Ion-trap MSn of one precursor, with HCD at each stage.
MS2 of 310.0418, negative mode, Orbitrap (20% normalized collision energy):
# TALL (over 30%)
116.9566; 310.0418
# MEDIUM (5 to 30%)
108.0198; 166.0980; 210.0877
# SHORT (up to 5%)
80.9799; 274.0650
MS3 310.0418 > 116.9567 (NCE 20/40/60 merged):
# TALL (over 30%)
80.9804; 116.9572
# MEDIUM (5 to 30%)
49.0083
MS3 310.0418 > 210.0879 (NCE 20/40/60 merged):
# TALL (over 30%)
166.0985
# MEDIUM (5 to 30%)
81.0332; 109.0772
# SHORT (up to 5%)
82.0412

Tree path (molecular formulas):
C13H13ClN3O2S- -(C9H11N3O2)-> C4H2ClS-
adduct: [M-H]-
formula: C13H14ClN3O2S
smiles: O=C(Nc1cnn(CC2CCCO2)c1)c1ccc(Cl)s1
